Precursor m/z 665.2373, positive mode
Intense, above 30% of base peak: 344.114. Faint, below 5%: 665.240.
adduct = [2M+Na]+
neutral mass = 321.1237
formula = C14H16FN5O3
instrument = Bruker timsTOF Pro 2
collision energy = 20 eV
ccs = 242.0
